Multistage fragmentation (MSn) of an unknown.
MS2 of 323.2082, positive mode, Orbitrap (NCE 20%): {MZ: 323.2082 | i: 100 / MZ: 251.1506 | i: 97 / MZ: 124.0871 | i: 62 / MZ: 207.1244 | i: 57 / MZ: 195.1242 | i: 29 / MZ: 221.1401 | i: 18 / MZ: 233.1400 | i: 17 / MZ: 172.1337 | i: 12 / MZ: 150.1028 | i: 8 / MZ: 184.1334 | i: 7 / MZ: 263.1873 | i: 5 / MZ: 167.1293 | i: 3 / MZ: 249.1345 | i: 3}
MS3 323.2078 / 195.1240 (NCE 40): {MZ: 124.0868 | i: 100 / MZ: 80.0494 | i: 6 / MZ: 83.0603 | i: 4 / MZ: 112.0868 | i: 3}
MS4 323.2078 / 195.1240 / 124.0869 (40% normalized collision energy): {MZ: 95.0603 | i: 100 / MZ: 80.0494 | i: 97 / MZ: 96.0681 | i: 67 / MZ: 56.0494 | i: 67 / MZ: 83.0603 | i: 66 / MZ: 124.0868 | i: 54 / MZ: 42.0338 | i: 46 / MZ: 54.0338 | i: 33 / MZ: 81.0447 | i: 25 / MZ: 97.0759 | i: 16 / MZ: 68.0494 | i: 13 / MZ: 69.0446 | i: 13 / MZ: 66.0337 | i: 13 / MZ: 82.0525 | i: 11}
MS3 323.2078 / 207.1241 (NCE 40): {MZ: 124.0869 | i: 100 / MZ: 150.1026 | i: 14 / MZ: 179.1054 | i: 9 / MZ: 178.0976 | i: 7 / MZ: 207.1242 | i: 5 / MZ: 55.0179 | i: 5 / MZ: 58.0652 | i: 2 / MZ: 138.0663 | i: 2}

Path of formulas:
C16H27N4O3+, minus C7H12O2 gives C9H15N4O+, minus C3H5NO gives C6H10N3+
C16H27N4O3+, minus C6H12O2 gives C10H15N4O+
Question: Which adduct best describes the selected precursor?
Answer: [M+H]+
Question: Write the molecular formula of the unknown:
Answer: C16H26N4O3
Question: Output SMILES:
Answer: C1(CO)CN(C2CCN(c3cc(C)nn3C)C2=O)CC(C)(C)O1
